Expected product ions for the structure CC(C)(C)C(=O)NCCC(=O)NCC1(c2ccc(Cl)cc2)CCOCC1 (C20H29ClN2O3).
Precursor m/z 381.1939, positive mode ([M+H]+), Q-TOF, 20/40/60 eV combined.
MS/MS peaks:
[381.1956,948], [363.1854,37], [280.1115,199], [226.1004,120], [191.0629,56], [163.0315,79], [156.1027,1000], [125.0163,126], [114.0924,102], [102.0922,22], [85.0657,29], [72.0455,20]
